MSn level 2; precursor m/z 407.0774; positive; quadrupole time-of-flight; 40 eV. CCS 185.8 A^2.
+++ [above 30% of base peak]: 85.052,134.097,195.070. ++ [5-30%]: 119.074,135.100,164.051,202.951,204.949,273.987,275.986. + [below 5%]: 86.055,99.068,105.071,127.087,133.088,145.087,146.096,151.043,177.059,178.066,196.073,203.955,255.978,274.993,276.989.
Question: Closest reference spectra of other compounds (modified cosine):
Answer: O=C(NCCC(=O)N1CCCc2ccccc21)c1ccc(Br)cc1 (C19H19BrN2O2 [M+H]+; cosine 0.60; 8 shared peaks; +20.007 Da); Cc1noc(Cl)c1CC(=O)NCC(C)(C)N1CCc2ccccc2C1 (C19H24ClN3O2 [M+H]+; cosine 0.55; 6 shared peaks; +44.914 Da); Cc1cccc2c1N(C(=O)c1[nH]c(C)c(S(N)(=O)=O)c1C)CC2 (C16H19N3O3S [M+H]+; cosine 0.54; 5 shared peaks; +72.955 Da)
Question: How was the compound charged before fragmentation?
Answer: [M+H]+
Question: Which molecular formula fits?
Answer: C19H20BrFN2O2
Question: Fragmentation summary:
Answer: 273.987 C10H10BrFNO2+, 202.951 C7H5BrFO+, 195.070 C10H10FNO2+, 164.051 C9H7FNO+, 85.052 C4H7NO+
Question: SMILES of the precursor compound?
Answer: c1ccc(C2CN(C)CCN2C(=O)COc2ccc(F)cc2Br)cc1
